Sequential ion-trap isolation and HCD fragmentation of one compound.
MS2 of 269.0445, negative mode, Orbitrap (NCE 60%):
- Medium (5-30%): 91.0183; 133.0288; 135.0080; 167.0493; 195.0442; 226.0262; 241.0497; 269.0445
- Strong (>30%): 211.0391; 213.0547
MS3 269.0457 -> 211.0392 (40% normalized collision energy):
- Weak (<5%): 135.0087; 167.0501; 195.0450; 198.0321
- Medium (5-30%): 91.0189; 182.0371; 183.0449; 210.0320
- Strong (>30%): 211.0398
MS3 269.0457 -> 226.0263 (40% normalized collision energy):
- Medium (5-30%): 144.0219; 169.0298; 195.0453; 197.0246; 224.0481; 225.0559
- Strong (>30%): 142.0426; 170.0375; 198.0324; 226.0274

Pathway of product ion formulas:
C15H9O5- -(C2H2O2)-> C13H7O3-
C15H9O5- -(C2H3O)-> C13H6O4-
Adduct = [M-H]-
Formula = C15H10O5
Class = Isoflavonoids
Name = 3',4',7-Trihydroxyisoflavone
Smiles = c1c(O)ccc2c(=O)c(-c3ccc(O)c(O)c3)coc12
